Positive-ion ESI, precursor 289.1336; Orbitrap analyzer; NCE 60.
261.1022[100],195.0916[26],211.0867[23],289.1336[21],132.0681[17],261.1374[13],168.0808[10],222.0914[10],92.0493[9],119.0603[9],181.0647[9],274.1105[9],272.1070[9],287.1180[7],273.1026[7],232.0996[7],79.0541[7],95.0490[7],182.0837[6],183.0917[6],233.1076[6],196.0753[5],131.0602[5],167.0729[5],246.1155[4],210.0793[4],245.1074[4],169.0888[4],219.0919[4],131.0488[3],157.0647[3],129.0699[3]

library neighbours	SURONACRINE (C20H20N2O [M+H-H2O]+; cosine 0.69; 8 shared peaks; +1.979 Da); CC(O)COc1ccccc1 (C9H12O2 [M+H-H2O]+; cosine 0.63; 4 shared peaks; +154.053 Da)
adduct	[M+H-H2O]+
candidate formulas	C19H18N2O2 (+0.2 ppm), C11H22N4O4S (+2.3 ppm), C14H21F3N2S (-2.8 ppm); 17 CHNOPSFCl formulas within 5 ppm
formula	C19H18N2O2
groups	ketone; aniline nitrogen; benzene ring
smiles	Nc1ccccc1NC1=C2C(=O)c3ccccc3OC2CCC1
